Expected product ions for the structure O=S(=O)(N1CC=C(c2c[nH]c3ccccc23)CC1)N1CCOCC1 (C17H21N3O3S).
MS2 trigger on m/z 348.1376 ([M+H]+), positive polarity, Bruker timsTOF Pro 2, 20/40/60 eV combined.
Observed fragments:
84.0443 (5.7) <C4H6NO+> | 115.0543 (8.1) | 128.0620 (4.0) | 129.0697 (3.4) | 130.0657 (12.7) <C9H8N+> | 142.0656 (14.0) <C10H8N+> | 154.0661 (10.6) <C11H8N+> | 155.0726 (9.0) | 156.0797 (8.9) | 167.0733 (16.5) | 168.0808 (30.3) <C12H10N+> | 169.0839 (16.9) | 170.0963 (39.7) <C12H12N+> | 180.0813 (7.2) <C13H10N+> | 181.0803 (5.3) | 182.0942 (46.5) | 197.1079 (100.0) <C13H13N2+> | 199.1210 (4.7) <C13H15N2+> | 261.0698 (12.3) <C13H13N2O2S+> | 348.1376 (11.7) <C17H22N3O3S+>
